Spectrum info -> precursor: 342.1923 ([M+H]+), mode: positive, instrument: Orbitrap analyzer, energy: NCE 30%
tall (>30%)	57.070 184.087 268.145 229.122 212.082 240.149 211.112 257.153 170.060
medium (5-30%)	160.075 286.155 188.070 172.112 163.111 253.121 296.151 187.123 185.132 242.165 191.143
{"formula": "C18H23N5O2", "smiles": "CCOC(=O)C1=C(C)Nc2nnnn2C1c1ccc(C(C)(C)C)cc1", "name": "ethyl 7-(4-tert-butylphenyl)-5-methyl-4,7-dihydrotetraazolo[1,5-a]pyrimidine-6-carboxylate"}
